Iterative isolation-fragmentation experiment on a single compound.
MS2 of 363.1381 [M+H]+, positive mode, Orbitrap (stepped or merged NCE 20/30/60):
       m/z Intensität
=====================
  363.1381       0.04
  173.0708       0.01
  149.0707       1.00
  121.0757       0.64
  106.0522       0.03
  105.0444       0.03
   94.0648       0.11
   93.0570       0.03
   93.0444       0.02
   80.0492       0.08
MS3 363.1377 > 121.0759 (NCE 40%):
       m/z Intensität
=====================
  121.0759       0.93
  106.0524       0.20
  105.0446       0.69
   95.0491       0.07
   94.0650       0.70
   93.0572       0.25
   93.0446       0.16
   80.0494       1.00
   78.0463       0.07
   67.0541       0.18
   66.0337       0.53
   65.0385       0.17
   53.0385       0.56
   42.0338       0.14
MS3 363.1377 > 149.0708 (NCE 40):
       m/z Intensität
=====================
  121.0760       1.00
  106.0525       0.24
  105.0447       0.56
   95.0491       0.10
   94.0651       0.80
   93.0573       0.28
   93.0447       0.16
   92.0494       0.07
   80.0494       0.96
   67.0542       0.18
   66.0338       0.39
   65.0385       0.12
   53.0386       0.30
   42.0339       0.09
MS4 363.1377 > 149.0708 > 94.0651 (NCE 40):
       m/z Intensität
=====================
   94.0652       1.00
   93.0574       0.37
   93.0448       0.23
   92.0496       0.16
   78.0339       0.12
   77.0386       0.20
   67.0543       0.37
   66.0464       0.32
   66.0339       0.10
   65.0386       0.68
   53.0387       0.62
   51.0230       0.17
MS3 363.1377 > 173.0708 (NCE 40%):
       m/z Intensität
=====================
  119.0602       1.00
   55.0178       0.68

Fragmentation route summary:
C18H21ClFN4O+ -(C11H12ClFN2O)-> C7H9N2+
C18H21ClFN4O+ -(C10H12ClFN2)-> C8H9N2O+ -(C2HNO)-> C6H8N+
C18H21ClFN4O+ -(C8H12ClFN2)-> C10H9N2O+
Predicted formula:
C18H20ClFN4O
Compound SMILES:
Cn1ncc(C(=O)NC2CCN(c3ccc(Cl)c(F)c3)C2)c1C1CC1
